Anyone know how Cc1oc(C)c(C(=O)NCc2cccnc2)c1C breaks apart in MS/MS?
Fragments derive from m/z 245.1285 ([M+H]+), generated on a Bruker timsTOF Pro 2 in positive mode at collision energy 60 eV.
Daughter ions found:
High: 93.0579 [C6H7N+] / 67.0542 [C5H7+] / 80.0497 [C5H6N+] / 137.0605 [C8H9O2+] / 92.0501 [C6H6N+] / 109.0648 [C7H9O+]
Mid: 95.0497 [C6H7O+] / 79.0541 [C6H7+] / 81.0696 [C6H9+] / 65.0388 [C5H5+] / 135.0559 [C7H7N2O+] / 77.0388 [C6H5+] / 107.0618 [C6H7N2+] / 79.0414 [C5H5N+] / 183.0922 [C12H11N2+] / 91.0548 [C7H7+] / 66.0471 [C5H6+] / 169.0748 [C11H9N2+] / 104.0504 [C7H6N+] / 78.0339 [C5H4N+]
CCS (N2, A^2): 163.7
